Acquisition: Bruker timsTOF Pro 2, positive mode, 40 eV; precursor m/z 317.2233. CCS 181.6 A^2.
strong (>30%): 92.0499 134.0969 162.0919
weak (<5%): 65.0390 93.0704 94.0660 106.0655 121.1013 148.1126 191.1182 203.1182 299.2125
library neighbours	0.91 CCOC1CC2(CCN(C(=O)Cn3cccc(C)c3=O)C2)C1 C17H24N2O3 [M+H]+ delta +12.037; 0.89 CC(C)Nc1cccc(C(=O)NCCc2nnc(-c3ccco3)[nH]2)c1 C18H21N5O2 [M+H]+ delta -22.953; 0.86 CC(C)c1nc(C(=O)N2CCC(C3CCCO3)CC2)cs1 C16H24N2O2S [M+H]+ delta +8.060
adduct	[M+H]+
candidate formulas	C16H29FN2O3 (-0.6 ppm), C17H33O3P (-2.2 ppm), C19H28N2O2 (+3.0 ppm), C14H29ClN6 (+5.7 ppm), C14H26F2N6 (-8.5 ppm); 13 CHNOPSFCl formulas within 10 ppm
formula	C19H28N2O2
fragments	162.0919 C10H12NO+, 134.0969 C9H12N+, 92.0499 C6H6N+
smiles	CC(C)Nc1cccc(C(=O)N2CCC3(O)CCCCC3C2)c1
name	2-{3-[(propan-2-yl)amino]benzoyl}-decahydroisoquinolin-4a-ol
